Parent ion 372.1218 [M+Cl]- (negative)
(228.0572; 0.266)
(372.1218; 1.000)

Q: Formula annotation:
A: C18H19N5O2
Q: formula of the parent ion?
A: C18H19ClN5O2-
Q: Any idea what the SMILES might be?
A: CC(C)(C)c1ccc(Oc2nnnn2-c2ccc(C(N)=O)cc2)cc1
Q: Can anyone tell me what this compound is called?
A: 4-[5-(4-tert-butylphenoxy)-1H-tetraazol-1-yl]benzamide
Q: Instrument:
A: Orbitrap ID-X
Q: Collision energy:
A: stepped or merged NCE 15/20/60
